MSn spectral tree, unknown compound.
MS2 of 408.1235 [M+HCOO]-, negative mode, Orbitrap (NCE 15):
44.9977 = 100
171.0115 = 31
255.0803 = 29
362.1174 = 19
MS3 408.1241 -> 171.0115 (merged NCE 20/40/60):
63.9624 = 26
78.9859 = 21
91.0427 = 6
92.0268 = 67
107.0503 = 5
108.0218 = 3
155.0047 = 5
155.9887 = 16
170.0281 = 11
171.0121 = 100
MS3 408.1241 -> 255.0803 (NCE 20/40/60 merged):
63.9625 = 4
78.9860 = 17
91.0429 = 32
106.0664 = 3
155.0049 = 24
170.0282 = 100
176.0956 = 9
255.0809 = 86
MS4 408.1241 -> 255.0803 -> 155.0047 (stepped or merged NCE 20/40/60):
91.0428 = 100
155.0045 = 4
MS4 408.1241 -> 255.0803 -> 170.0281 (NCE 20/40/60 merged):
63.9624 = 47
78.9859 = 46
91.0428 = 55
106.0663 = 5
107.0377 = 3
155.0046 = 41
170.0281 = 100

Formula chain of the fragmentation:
C18H22N3O6S- -(C11H15N3O3)-> C7H7O3S-
Formula: C17H21N3O4S
Smiles: CC(N)CC(=O)NCc1cccnc1Oc1cccc(S(C)(=O)=O)c1
